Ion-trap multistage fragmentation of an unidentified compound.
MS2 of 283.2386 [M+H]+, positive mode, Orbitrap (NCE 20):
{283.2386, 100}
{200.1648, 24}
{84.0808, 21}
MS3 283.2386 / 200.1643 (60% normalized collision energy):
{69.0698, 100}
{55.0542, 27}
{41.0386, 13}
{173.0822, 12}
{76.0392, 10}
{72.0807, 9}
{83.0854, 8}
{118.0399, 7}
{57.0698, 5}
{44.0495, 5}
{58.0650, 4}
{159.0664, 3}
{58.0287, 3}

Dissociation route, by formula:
C16H31N2O2+, minus C5H9N gives C11H22NO2+
{"formula": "C16H30N2O2", "smiles": "CC1(C)CCC(C)(C)N(C(=O)COC2CCNCC2)C1"}
